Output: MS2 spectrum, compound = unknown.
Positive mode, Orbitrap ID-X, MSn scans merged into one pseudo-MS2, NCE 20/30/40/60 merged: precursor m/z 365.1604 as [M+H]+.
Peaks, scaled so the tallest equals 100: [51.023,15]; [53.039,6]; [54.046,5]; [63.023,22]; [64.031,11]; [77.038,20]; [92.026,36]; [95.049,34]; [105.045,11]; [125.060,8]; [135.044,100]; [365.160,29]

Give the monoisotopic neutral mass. 364.1535. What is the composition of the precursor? C20H21N4O3+. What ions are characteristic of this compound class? 135.044 = methylenedioxybenzyl or methoxybenzoyl, 77.038 = phenyl. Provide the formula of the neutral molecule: C20H20N4O3. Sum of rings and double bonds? 13. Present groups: amide, methoxy, benzene ring, piperazine, furan. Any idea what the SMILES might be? COc1ccc(C(=O)N2CCN(c3ccc(-c4ccco4)nn3)CC2)cc1.
